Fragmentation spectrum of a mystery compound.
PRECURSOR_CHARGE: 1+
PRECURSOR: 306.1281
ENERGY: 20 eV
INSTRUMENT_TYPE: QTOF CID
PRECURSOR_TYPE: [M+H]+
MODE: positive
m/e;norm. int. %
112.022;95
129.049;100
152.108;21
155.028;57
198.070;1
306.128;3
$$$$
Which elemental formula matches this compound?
C15H19N3O2S
Annotated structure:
Cc1ccc(OCCNC(=O)NCc2ncc(C)s2)cc1
